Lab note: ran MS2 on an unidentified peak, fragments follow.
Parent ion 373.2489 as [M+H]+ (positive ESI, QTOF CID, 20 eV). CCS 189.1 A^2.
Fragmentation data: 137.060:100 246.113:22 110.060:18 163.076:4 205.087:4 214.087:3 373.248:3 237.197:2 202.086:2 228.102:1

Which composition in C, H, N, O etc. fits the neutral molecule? C22H32N2O3
Structure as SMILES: c1(COc2ccc(CNC3CCCC(C)C3C)cc2OC)c(C)noc1C
